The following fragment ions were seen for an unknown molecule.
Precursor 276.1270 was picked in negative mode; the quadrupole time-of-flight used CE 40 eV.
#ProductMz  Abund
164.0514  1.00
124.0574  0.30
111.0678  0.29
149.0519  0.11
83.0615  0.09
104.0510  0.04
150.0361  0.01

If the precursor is [M-H]-, then M = 276.1270 + 1.0073 = 277.1343 Da.
14 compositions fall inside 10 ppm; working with C13H16FN5O (+1.4 ppm; RDBE 8).
My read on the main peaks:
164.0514 C9H7FNO-, loss of C4H8N4
124.0574 C7H7FN-, loss of C6H8N4O
111.0678 C4H7N4-, loss of C9H8FNO
104.0510 C7H6N-, loss of C6H9FN4O
For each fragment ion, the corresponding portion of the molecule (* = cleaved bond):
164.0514 *CC(=O)Nc1ccc(C)c(F)c1
124.0574 *Nc1ccc(C)c(F)c1
111.0678 *n1nnnc1CCC
104.0510 *Nc1ccc(C)c(*)c1
Verdict: CCCc1nnnn1CC(=O)Nc1ccc(C)c(F)c1 (formula C13H16FN5O).
